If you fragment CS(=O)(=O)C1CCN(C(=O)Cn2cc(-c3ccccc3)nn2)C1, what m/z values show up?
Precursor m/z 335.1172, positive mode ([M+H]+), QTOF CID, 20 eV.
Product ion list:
| m/z | rel. int. | ion |
|---|---|---|
| 335.1179 | 100 | C15H19N4O3S+ |
| 190.0539 | 95 | C7H12NO3S+ |
| 130.0663 | 41 |  |
| 307.1116 | 33 |  |
| 162.0593 | 30 | C6H12NO2S+ |
| 150.0594 | 28 | C5H12NO2S+ |
| 128.0713 | 16 |  |
| 111.0684 | 14 |  |
| 200.1309 | 11 |  |
| 112.0763 | 10 | C6H10NO+ |
| 126.0557 | 9 |  |
| 68.0500 | 8 | C4H6N+ |
| 69.0577 | 6 | C4H7N+ |
| 148.0432 | 6 | C5H10NO2S+ |
| 228.1259 | 6 |  |
| 178.0535 | 5 | C6H12NO3S+ |
Ion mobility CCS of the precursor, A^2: 176.7
